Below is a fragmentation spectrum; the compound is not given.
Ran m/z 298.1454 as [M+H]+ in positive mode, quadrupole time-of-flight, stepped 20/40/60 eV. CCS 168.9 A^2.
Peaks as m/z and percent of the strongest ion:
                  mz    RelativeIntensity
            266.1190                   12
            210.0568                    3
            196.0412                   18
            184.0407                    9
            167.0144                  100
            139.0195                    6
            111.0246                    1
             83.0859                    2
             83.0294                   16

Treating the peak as [M+H]+ leaves a neutral of 298.1454 - 1.0073 = 297.1381 Da.
26 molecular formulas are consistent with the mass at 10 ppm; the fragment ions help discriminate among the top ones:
C8H20FN7O2S -0.7 ppm, 99%
C15H20FNO4 +1.6 ppm, 100%
C13H22F3NOS +2.4 ppm, 95%
C18H19NO3 +5.5 ppm, 90%
C13H17F2N5O -6.7 ppm, 91%
Formula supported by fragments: C15H20FNO4, +1.6 ppm, RDBE 6.
Product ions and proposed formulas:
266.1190 C14H17FNO3+, loss of methanol (CH4O)
196.0412 C9H7FNO3+, loss of C6H14O
184.0407 C8H7FNO3+, loss of C7H14O
167.0144 C8H4FO3+, loss of C7H17NO
139.0195 C7H4FO2+, loss of C8H17NO2
The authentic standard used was 3-fluoro-4-[(2-methoxy-3,3-dimethylbutyl)carbamoyl]benzoic acid, C15H20FNO4, SMILES COC(CNC(=O)c1ccc(C(=O)O)cc1F)C(C)(C)C.
